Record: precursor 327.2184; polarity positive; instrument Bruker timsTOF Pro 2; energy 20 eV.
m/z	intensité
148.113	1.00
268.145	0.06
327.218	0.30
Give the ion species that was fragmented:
[M+H]+
Formulas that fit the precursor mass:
C19H26N4O (+1.4 ppm), C9H24F2N10O (+2.6 ppm), C19H34S2 (+2.9 ppm), C18H31ClN2O (-4.2 ppm), C16H30N4OS (-8.9 ppm); 21 CHNOPSFCl formulas within 10 ppm
Neutral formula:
C19H26N4O
Elemental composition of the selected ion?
C19H27N4O+
Which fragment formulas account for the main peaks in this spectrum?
268.145 C16H18N3O+, 148.113 C10H14N+
Common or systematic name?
2-[ethyl(methyl)amino]-2-phenyl-1-{2-[(1H-pyrazol-1-yl)methyl]pyrrolidin-1-yl}ethan-1-one
Resolved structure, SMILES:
C(C(=O)N1CCCC1Cn1cccn1)(c1ccccc1)N(C)CC
